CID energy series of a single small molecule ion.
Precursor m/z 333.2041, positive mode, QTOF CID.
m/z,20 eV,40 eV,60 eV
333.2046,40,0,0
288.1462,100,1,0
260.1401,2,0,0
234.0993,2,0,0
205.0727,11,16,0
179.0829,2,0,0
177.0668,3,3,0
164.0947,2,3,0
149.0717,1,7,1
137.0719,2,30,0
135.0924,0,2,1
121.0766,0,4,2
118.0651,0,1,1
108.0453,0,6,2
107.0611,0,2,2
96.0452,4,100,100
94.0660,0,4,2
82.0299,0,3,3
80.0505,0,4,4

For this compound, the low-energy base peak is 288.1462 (C14H18N5O2+) and the high-energy base peak is 96.0452 (C5H6NO+).
Adduct: [M+H]+
Fragments: 288.1462 C14H18N5O2+; 205.0727 C9H9N4O2+; 137.0719 C7H9N2O+; 96.0452 C5H6NO+
Formula: C16H24N6O2
Smiles: Cc1cc(Cn2nnc(C(=O)NCC(C3CC3)N(C)C)c2C)on1
